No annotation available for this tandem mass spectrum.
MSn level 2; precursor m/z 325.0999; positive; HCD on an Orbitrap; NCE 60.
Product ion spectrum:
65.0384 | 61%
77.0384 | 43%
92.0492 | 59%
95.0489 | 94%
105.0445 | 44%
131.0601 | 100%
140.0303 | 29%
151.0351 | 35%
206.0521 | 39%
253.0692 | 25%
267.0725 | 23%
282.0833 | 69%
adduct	[M+H]+
formula	C16H10F2N6
smiles	c1(-n2nnnc2-c2cn[nH]c2-c2cc(F)cc(F)c2)ccccc1
